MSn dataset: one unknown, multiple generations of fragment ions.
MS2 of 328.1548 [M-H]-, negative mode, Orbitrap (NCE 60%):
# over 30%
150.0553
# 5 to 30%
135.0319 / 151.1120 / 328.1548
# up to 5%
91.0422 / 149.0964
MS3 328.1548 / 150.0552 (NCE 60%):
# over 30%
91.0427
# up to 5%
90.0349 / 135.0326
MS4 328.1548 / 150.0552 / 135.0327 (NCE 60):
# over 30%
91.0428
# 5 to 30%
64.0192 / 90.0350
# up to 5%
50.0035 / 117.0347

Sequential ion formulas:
C19H22NO4-, minus C11H14O2 gives C8H8NO2-, minus CH3 gives C7H5NO2-
formula	C19H23NO4
smiles	C1CC2(C)C(=O)CC1(C(=O)Nc1ccc(C(=O)OC)cc1)C2(C)C
